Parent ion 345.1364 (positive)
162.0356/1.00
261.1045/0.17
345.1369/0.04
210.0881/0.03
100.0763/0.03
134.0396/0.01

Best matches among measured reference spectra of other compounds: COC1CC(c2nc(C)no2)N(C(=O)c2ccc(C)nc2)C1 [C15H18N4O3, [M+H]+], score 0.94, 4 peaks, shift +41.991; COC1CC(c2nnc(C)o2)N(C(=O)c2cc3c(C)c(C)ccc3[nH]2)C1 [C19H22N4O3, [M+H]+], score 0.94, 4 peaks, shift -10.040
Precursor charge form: [M+H]+
What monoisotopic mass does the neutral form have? 344.1285
Formula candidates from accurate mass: C17H17FN4O3 (+1.9 ppm), C9H24N6O4S2 (-2.7 ppm), C15H22FN2O4P (-2.9 ppm), C12H23F3N4S2 (-7.3 ppm), C10H22FN4O6P (+8.8 ppm); 72 CHNOPSFCl formulas within 10 ppm
Anyone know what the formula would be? C17H17FN4O3
Key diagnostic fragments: 100.0763 = methylene-morpholinium
Substructure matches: amide, benzene ring, indole, morpholine, aryl fluoride
Structure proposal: Cc1noc(C2C(C)OCCN2C(=O)c2cc3c(F)cccc3[nH]2)n1
MS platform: Bruker timsTOF Pro 2
CE: 20 eV
CCS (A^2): 179.7
